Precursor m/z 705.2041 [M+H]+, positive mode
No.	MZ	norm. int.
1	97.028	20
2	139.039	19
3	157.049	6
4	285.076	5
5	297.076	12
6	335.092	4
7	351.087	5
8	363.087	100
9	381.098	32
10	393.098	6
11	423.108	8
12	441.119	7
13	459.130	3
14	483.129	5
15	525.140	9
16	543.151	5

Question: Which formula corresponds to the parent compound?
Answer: C33H36O17
Question: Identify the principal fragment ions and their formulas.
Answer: 525.140 C27H25O11+, 441.119 C23H21O9+, 423.108 C23H19O8+, 381.098 C21H17O7+, 363.087 C21H15O6+, 297.076 C17H13O5+, 139.039 C7H7O3+, 97.028 C5H5O2+
Question: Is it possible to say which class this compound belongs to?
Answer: Flavonoid glycosides
Question: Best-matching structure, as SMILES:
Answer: COc1c(C2OCC(OC(C)=O)C(OC(C)=O)C2OC(C)=O)c(O)cc2oc(-c3ccc(OC4OC(CO)C(O)C(O)C4O)cc3)cc(=O)c12
Question: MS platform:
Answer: Orbitrap ID-X
Question: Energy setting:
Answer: 30% (normalized)
